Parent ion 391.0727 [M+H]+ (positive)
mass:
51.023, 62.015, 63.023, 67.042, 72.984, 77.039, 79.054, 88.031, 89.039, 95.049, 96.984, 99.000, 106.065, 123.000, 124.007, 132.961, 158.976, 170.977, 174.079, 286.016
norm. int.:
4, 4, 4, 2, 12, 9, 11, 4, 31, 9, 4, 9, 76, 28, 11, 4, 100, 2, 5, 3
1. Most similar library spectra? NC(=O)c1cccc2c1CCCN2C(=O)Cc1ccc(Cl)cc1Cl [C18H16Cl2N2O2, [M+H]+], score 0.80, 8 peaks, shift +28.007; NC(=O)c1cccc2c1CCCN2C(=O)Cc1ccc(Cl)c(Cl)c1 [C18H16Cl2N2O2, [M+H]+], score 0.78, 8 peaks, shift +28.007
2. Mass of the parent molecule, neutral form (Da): 390.0650
3. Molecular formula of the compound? C18H16Cl2N4O2
4. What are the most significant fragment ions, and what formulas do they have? 158.976 C7H5Cl2+, 123.000 C7H4Cl+, 106.065 C7H8N+, 89.039 C7H5+, 79.054 C6H7+
5. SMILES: c1(NC(=O)c2nnn(Cc3ccc(Cl)c(Cl)c3)c2C)ccc(CO)cc1
6. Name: SCD inhibitor 1
7. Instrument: Orbitrap ID-X, MSn scans merged into one pseudo-MS2
8. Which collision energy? merged NCE 20/30/40/60
